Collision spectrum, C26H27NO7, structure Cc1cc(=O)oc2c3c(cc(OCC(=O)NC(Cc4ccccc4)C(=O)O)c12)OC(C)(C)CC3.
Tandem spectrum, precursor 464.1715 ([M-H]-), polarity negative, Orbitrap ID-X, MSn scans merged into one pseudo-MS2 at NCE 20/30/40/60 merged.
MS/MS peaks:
51.0237/13% C4H3-
65.0030/6%
117.0343/7%
159.0446/8% C10H7O2-
161.0238/11% C9H5O3-
175.0394/10% C10H7O3-
203.0339/100% C11H7O4-
259.0963/29% C15H15O4-
